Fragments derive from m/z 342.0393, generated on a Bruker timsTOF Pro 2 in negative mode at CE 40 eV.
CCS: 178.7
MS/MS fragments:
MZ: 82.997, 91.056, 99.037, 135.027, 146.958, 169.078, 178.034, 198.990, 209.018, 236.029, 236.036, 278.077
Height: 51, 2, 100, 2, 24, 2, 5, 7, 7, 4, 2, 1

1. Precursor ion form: [M-H]-
2. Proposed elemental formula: C13H14FN3O3S2
3. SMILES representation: Cc1[nH]nc(C(=O)NC2CC(C)S(=O)(=O)c3sccc32)c1F
